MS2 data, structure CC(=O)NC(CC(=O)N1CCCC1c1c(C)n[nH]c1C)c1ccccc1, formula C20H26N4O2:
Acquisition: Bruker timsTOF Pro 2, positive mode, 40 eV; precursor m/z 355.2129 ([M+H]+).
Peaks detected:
149.1077 100 C9H13N2+
106.0657 94 C7H8N+
131.0496 89 C9H7O+
148.0763 30 C9H10NO+
166.1342 18 C9H16N3+
70.0658 17 C4H8N+
192.1137 17 C10H14N3O+
103.0547 14 C8H7+
109.0769 8 C6H9N2+
108.0813 6 C7H10N+
123.0560 5 C6H7N2O+
147.0923 4 C9H11N2+
134.0844 4 C8H10N2+
227.1185 4 C14H15N2O+
137.1077 4 C8H13N2+
105.0702 3 C8H9+
